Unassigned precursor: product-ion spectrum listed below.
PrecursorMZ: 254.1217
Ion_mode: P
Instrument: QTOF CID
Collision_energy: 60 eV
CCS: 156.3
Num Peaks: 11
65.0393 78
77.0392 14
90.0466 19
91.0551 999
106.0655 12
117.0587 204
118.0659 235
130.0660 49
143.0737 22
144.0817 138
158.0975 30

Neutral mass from [M+H-CH3OH]+: 254.1217 + 31.0189 = 285.1406 Da.
At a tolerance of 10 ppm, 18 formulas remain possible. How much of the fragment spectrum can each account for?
C12H17F2N5O +1.8 ppm, 100%
C14H23NO3S +2.7 ppm, 100%
C7H20FN7O2S +8.1 ppm, 100%
While C14H23NO3S and C12H17F2N5O explain an equal share of the peaks, the assignment goes to C14H23NO3S (+2.7 ppm, RDBE 4).
Reading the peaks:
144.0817 C10H10N+, loss of C3H10O2S
118.0659 C8H8N+, loss of C5H12O2S
117.0587 C8H7N+, loss of C5H13O2S
91.0551 C7H7+, loss of C6H13NO2S; benzyl/tropylium
65.0393 C5H5+, loss of C8H15NO2S
The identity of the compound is CCC(C)(CNc1ccccc1CS(C)(=O)=O)OC, formula C14H23NO3S.
